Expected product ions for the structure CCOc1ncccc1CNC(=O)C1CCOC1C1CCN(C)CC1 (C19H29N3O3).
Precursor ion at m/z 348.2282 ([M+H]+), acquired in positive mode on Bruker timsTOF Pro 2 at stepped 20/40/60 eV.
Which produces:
80.050/9 C5H6N+|92.050/8 C6H6N+|108.045/32 C6H6NO+|110.097/3 C7H12N+|136.076/25 C8H10NO+|168.139/2 C10H18NO+|178.123/3 C11H16NO+|196.134/9 C11H18NO2+|348.229/100 C19H30N3O3+
CCS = 181.9
